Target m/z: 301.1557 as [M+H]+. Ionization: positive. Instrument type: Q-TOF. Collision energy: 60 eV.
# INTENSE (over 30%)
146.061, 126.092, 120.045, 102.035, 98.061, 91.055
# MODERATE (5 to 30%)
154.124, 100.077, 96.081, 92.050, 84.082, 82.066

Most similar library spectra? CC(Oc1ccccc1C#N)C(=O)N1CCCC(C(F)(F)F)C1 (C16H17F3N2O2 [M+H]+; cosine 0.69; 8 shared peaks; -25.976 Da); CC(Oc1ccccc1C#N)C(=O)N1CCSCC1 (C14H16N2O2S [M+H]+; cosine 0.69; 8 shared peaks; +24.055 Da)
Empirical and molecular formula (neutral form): C17H20N2O3
Fragment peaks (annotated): 146.061 C9H8NO+; 120.045 C7H6NO+; 102.035 C7H4N+; 98.061 C5H8NO+; 91.055 C7H7+
How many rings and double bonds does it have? 9
Output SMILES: CC(Oc1ccccc1C#N)C(=O)N1CCOC2CCCC21
